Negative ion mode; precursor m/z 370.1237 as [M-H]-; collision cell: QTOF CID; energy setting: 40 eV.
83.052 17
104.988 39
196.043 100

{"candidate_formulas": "C19H21N3O3S (+1.7 ppm), C11H25N5O5S2 (+3.4 ppm), C9H22ClF4N7S (+7.5 ppm); 95 CHNOPSFCl formulas within 10 ppm", "formula": "C19H21N3O3S", "name": "N-{1-[3-(4-ethylphenyl)-1,2,4-oxadiazol-5-yl]ethyl}-1-phenylmethanesulfonamide", "smiles": "CCc1ccc(-c2noc(C(C)NS(=O)(=O)Cc3ccccc3)n2)cc1"}
